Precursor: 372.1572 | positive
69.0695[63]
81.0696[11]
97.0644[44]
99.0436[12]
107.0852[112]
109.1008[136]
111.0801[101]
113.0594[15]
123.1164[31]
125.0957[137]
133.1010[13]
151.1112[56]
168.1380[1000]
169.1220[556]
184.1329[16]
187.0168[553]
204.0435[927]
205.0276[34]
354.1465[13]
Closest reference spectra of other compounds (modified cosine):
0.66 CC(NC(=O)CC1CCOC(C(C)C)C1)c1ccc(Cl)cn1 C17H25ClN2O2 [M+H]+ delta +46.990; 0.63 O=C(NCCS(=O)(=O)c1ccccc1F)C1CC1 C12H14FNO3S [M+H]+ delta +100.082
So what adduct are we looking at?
[M+H]+
What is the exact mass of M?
371.1515
Which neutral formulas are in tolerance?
C13H23F2N3O7 (-1.3 ppm), C12H21N9O3S (+3.0 ppm), C16H25N3O5S (-4.2 ppm), C11H24Cl2FN9 (-4.5 ppm), C15H17F4N7 (+4.8 ppm); 41 CHNOPSFCl formulas within 5 ppm
Elemental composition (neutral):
C16H25N3O5S
Rings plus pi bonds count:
6
Best-matching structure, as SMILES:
CC(C)C1CC(CC(=O)NS(=O)(=O)c2cnn3c2OCCC3)CCO1
Instrument:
Orbitrap ID-X
Energy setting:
NCE 20
